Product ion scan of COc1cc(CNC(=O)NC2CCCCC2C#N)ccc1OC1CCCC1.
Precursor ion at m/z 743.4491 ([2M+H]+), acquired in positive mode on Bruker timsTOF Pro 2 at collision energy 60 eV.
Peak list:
strong (>30%): 137.0601
medium (5-30%): 180.1130 205.1227
weak (<5%): 125.0598
